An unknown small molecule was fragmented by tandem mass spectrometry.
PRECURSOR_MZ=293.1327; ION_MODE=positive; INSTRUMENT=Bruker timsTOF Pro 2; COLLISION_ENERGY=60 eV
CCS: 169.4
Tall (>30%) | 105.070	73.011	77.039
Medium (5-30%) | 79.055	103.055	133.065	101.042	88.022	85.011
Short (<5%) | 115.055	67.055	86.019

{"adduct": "[M+H]+", "neutral_mass": "292.1245", "fragments": "105.070 C8H9+, 103.055 C8H7+, 79.055 C6H7+, 77.039 C6H5+, 73.011 C3H5S+", "formula": "C15H20N2O2S", "smiles": "CSC1(CNC(=O)NC2COc3ccccc3C2)CC1", "name": "1-(3,4-dihydro-2H-1-benzopyran-3-yl)-3-{[1-(methylsulfanyl)cyclopropyl]methyl}urea"}
